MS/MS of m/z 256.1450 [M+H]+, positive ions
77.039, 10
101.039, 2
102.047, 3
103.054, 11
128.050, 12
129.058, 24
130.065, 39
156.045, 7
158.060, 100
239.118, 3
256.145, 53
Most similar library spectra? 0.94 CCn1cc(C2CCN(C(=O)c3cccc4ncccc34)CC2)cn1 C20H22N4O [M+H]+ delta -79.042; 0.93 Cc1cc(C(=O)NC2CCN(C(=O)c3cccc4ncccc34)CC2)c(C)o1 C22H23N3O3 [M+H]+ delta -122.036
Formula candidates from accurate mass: C7H19ClFN7 (+1.1 ppm), C15H17N3O (+2.2 ppm), C12H18FN3O2 (-2.3 ppm), C9H19F2N3O3 (-6.8 ppm), C11H23ClFNO2 (-9.5 ppm); 11 CHNOPSFCl formulas within 10 ppm
Elemental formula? C15H17N3O
Assign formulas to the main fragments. 158.060 C10H8NO+; 130.065 C9H8N+; 129.058 C9H7N+
Diagnostic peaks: 77.039 = phenyl
Detected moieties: amide, secondary amine, benzene ring, pyridine, piperazine
Proposed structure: N1CCN(C(=O)c2cccc3ncccc23)CC1C
MS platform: Bruker timsTOF Pro 2
Which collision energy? stepped 20/40/60 eV
Collision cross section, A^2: 162.6
